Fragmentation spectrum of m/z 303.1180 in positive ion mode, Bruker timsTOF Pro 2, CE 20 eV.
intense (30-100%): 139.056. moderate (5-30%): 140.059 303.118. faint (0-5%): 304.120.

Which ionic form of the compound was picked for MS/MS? [M+H]+
From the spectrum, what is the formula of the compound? C13H19FN2O3S
What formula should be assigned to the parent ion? C13H20FN2O3S+
Moieties: methoxy; tertiary amine; sulfonamide; benzene ring; pyrrolidine; aryl fluoride
Connectivity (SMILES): CNS(=O)(=O)C1CCN(Cc2ccc(OC)c(F)c2)C1
